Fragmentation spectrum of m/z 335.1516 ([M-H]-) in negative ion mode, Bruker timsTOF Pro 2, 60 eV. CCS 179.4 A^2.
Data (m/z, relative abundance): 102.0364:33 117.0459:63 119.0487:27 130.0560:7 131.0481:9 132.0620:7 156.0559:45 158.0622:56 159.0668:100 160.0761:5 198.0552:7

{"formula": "C19H20N4O2", "smiles": "COc1cccc(CCC(=O)Nc2ccccc2-c2nncn2C)c1"}
